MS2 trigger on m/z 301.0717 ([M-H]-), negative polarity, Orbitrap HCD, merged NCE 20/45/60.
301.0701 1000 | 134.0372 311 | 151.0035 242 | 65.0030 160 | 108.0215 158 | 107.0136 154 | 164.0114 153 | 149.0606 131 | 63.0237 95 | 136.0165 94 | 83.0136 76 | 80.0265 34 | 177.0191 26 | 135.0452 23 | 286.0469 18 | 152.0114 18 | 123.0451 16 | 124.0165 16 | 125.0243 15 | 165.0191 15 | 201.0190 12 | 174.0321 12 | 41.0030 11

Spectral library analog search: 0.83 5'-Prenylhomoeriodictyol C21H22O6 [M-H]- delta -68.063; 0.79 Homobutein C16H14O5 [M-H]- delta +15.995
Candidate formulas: C16H14O6 (-0.2 ppm), C9H17ClF2N4OS (+3.3 ppm), C11H14F4O5 (+4.1 ppm); 33 CHNOPSFCl formulas within 5 ppm
So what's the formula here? C16H14O6
What's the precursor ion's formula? C16H13O6-
Write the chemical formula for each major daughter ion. 164.0114 C8H4O4-, 151.0035 C7H3O4-, 149.0606 C9H9O2-, 136.0165 C7H4O3-, 134.0372 C8H6O2-, 108.0215 C6H4O2-, 107.0136 C6H3O2-, 63.0237 C5H3-
What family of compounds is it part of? Flavonoids / O-methylated flavonoids
Natural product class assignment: Shikimates and Phenylpropanoids; Flavonoids
Annotation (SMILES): COc1cc(C2CC(=O)c3c(O)cc(O)cc3O2)ccc1O
Q: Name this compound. Homoeriodictyol
Taxa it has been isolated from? Eriodictyon californicum, Viscum angulatum and others
